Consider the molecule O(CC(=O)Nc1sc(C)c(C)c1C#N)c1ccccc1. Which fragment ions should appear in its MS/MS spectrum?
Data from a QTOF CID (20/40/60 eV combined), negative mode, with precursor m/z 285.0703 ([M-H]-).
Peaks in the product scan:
+++, > 30 %: 93.035 [C6H5O-], 285.071 [C15H13N2O2S-]. ++, 5–30 %: 124.023 [C6H6NS-], 150.026 [C7H6N2S-], 152.017 [C7H6NOS-], 227.065 [C13H11N2S-]. +, ≤ 5 %: 65.016, 81.976.
CCS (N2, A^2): 170.8
